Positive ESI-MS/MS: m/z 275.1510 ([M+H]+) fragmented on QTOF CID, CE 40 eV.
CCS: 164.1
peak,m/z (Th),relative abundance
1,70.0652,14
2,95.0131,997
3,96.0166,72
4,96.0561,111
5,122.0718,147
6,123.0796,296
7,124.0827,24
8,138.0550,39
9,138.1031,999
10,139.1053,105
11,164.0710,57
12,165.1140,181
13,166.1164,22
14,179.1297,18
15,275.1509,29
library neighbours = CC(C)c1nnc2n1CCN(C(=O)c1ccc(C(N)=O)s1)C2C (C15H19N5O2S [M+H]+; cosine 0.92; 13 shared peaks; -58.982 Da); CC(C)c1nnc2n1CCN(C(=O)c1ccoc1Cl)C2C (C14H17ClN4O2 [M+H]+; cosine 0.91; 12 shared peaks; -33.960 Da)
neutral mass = 274.1430
candidate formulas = C11H19FN4O3 (-1.4 ppm), C14H18N4O2 (+2.7 ppm), C13H22O6 (+7.6 ppm); 13 CHNOPSFCl formulas within 10 ppm
formula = C14H18N4O2
smiles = CC(C)c1nnc2n1CCN(C(=O)c1ccoc1)C2C
